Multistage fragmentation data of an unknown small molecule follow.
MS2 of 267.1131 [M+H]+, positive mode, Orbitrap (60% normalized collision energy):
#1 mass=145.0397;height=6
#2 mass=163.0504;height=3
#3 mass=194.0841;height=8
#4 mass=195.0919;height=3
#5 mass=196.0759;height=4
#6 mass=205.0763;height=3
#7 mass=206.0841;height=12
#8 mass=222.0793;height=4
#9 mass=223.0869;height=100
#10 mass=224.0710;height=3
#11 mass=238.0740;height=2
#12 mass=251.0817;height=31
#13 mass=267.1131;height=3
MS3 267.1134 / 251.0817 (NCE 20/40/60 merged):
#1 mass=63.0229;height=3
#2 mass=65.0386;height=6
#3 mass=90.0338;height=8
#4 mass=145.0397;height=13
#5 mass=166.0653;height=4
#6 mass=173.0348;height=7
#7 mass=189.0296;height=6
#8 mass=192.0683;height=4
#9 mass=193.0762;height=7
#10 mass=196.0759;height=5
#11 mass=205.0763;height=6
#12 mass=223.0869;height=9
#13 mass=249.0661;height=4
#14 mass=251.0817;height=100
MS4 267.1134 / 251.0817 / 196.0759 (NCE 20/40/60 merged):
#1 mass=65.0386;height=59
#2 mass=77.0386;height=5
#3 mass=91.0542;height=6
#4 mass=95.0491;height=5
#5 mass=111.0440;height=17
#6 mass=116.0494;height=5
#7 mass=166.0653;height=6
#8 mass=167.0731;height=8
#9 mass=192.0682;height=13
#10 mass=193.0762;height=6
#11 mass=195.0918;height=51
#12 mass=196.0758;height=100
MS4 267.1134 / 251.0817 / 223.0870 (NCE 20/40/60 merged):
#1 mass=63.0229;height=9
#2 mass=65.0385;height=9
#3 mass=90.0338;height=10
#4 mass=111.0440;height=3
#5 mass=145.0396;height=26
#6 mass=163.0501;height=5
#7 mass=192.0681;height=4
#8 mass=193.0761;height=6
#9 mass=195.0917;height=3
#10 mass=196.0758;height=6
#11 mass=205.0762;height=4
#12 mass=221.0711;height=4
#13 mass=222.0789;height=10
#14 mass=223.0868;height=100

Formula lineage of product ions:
C16H15N2O2+, minus CH4 gives C15H11N2O2+, minus C2HNO gives C13H10NO+
C16H15N2O2+, minus CH4 gives C15H11N2O2+, minus CO gives C14H11N2O+
1. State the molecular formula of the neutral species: C16H14N2O2
2. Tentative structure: COc1cc2ncc(-c3ccccc3)nc2cc1OC
